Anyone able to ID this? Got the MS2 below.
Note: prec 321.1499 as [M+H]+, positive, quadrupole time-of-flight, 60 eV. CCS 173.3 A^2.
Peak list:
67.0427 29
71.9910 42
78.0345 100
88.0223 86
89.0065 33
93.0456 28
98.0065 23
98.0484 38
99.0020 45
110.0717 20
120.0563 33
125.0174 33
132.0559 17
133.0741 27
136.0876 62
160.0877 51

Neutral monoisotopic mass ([M+H]+): 321.1499 - 1.0073 = 320.1426 Da
Formula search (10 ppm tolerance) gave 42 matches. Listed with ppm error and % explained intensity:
C11H21FN6O2S -1.4 ppm, 86%
C14H20N6OS +2.2 ppm, 96%
C12H25N4O2PS -3.0 ppm, 86%
C13H24N2O5S +6.3 ppm, 90%
best_formula=C14H20N6OS ppm_error=+2.2 rdbe=8
Given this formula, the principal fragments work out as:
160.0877 C9H10N3+, loss of C5H11N3OS
136.0876 C7H10N3+, loss of C7H11N3OS
125.0174 C5H5N2S+, loss of C9H16N4O
99.0020 C3H3N2S+, loss of C11H18N4O
78.0345 C5H4N+, loss of C9H17N5OS
Substructure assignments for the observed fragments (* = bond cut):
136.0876 *CC(*)c1nc(C2CC2)n[nH]1
99.0020 *Cc1nsc(*)n1
Taken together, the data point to 5-[(2S,4R)-2-(3-cyclopropyl-1H-1,2,4-triazol-5-yl)-4-methoxypyrrolidin-1-yl]-3-ethyl-1,2,4-thiadiazole (C14H20N6OS; CCc1nsc(N2CC(OC)CC2c2nc(C3CC3)n[nH]2)n1).
